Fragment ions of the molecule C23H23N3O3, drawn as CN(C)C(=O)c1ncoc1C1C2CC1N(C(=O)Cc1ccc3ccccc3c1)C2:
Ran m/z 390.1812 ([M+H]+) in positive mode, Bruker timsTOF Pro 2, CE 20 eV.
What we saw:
155.0820:29[C7H11N2O2+] 177.0664:58[C9H9N2O2+] 179.0820:74[C9H11N2O2+] 222.1245:999[C11H16N3O2+] 390.1816:180[C23H24N3O3+]
